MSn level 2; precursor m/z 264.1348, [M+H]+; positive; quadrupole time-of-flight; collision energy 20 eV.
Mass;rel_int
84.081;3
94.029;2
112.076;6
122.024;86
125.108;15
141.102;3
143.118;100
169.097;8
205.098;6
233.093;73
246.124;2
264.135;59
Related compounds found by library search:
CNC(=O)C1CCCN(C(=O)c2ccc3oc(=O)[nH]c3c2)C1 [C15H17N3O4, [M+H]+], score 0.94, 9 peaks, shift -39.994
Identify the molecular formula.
C13H17N3O3
Major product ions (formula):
233.093 C12H13N2O3+, 205.098 C11H13N2O2+, 169.097 C8H13N2O2+, 143.118 C7H15N2O+, 141.102 C7H13N2O+, 125.108 C7H13N2+, 122.024 C6H4NO2+, 112.076 C6H10NO+
Characteristic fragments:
84.081 = tetrahydropyridinium (piperidine type)
RDBE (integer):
7
Can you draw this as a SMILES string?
CNC(=O)C1CCCN(C(=O)c2ccc(O)nc2)C1
What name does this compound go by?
1-(6-hydroxypyridine-3-carbonyl)-N-methylpiperidine-3-carboxamide
